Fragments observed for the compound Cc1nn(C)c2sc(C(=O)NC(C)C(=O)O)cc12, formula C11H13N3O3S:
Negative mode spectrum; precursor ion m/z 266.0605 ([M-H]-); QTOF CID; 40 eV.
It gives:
# m/z  I(rel)  Annotation
151.0339  100  C7H7N2S-
136.0105  44  C6H4N2S-
164.0052  31  C7H4N2OS-
153.0500  28  C7H9N2S-
94.9839  24
179.0285  14  C8H7N2OS-
138.0263  10  C6H6N2S-
CCS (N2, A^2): 169.1
